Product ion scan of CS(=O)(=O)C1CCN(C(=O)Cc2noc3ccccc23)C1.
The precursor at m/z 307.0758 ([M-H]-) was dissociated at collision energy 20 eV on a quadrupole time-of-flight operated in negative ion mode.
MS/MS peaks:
78.9858 -> 100 <CH3O2S-> / 174.0436 -> 78 <C9H6N2O2-> / 307.0739 -> 60 <C14H15N2O4S-> / 175.0513 -> 36 <C9H7N2O2-> / 133.0313 -> 12 / 63.9622 -> 11 <O2S-> / 143.0602 -> 10 <C9H7N2-> / 280.0659 -> 9 <C13H14NO4S-> / 175.0568 -> 8 / 187.0510 -> 8 <C10H7N2O2-> / 201.0758 -> 7 / 201.0646 -> 5 / 159.0584 -> 4 / 131.0604 -> 3 <C8H7N2->
Collision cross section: 165.8
